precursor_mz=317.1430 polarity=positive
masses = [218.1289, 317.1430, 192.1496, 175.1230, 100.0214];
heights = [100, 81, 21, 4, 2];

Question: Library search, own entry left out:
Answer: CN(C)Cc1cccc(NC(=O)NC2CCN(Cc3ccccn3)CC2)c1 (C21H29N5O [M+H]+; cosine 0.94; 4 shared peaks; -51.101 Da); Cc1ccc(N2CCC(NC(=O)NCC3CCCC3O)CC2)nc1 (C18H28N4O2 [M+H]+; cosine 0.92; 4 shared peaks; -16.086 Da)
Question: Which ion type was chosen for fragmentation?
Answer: [M+H]+
Question: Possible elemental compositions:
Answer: C16H20N4OS (-0.2 ppm), C12H23ClF2N2O3 (-2.5 ppm), C10H23Cl2FN6 (+3.8 ppm); 23 CHNOPSFCl formulas within 5 ppm
Question: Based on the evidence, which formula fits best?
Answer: C16H20N4OS
Question: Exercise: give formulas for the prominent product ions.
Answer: 218.1289 C12H16N3O+; 192.1496 C11H18N3+; 175.1230 C11H15N2+
Question: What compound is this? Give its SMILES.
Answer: O=C(NCC1CCN(c2ccccn2)CC1)Nc1cccs1
Question: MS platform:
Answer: Orbitrap ID-X
Question: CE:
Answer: NCE 20
